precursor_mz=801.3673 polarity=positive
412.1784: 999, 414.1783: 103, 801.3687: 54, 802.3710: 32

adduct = [2M+Na]+
neutral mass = 389.1885
formula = C19H27N5O2S
instrument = Bruker timsTOF Pro 2
collision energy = stepped 20/40/60 eV
ccs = 281.8
